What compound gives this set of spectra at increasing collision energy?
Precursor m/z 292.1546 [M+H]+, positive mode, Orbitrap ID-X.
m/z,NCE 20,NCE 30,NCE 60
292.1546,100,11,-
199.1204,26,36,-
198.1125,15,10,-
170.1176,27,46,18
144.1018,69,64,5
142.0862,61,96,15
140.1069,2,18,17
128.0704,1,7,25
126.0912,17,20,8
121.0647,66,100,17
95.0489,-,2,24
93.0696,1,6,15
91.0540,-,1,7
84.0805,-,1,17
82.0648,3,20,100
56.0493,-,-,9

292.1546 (C16H22NO4+) rules the low-energy spectrum, and 82.0648 (C5H8N+) rules the high-energy one.
- Write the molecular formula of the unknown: C16H21NO4
- SMILES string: CC(Oc1ccccc1)C(=O)N1CCC(CC(=O)O)CC1
